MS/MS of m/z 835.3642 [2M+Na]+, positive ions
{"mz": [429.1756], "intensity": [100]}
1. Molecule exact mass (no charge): 406.1868
2. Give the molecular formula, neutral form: C22H25F3N2O2
3. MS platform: Bruker timsTOF Pro 2
4. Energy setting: 60 eV
5. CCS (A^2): 277.9
